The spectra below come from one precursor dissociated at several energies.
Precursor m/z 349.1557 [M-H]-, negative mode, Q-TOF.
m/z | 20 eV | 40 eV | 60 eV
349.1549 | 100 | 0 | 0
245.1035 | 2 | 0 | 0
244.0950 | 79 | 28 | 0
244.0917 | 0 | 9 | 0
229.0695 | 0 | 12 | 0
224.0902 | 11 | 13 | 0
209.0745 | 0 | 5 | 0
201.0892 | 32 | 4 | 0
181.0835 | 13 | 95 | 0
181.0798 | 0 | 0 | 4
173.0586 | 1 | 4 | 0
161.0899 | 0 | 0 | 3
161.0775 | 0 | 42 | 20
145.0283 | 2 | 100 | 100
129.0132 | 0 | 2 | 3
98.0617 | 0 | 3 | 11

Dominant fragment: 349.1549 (C19H20F3N2O-) at low energy, 145.0283 (C7H4F3-) at high energy.
Q: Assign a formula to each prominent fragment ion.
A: 244.0950 C12H13F3NO-, 224.0902 C12H12F2NO-, 145.0283 C7H4F3-, 98.0617 C5H8NO-
Q: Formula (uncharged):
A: C19H21F3N2O
Q: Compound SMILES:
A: c1ccc(C(F)(F)F)cc1C(C)NC(=O)C(C)C(N)c1ccccc1
